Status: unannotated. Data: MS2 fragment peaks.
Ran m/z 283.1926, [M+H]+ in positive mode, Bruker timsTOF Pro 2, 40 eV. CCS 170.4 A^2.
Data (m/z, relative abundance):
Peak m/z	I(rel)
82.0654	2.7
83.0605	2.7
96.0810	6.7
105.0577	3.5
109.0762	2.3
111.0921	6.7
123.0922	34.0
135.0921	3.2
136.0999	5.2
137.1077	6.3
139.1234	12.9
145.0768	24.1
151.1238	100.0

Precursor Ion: C17H23N4+
Formula: C17H22N4
Smiles: C(C#N)c1ccc(NCc2c(CC)nn(C)c2CC)cc1
